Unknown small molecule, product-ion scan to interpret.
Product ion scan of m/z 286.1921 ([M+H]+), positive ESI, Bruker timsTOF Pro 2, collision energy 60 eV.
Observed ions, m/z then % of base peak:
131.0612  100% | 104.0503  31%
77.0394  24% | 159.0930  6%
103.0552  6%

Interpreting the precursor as [M+H]+ gives M = 286.1921 - 1.0073, i.e. 285.1848 Da.
Formula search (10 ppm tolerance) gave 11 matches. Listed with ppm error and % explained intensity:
C14H24FN3O2 -1.5 ppm, 14%
C17H23N3O +2.5 ppm, 100%
C10H20FN9 +7.9 ppm, 36%
Result: C17H23N3O explains the most MS/MS signal at +2.5 ppm, RDBE 8.
Annotated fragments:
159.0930 C10H11N2+, loss of C7H13NO
131.0612 C8H7N2+, loss of C9H17NO
77.0394 C6H5+, loss of C11H19N3O; phenyl
Answer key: 7-[(1-ethyl-1H-indazol-3-yl)methyl]-1-oxa-7-azaspiro[3.5]nonane (C17H23N3O); SMILES CCn1nc(CN2CCC3(CCO3)CC2)c2ccccc21
